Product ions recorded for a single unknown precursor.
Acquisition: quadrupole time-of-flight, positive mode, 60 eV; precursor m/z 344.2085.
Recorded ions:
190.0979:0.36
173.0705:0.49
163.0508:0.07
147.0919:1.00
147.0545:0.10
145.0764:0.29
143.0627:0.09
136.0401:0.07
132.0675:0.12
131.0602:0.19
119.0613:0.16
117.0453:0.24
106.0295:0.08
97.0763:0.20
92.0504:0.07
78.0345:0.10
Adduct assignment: [M+H]+. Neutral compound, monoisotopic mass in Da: 343.2008. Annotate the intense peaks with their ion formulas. 190.0979 C10H12N3O+; 173.0705 C10H9N2O+; 147.0919 C9H11N2+. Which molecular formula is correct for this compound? C18H25N5O2. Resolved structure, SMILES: CN(C)C(=O)c1ccc(N2CC(OC)CC2c2nc(C)c(C)[nH]2)nc1.
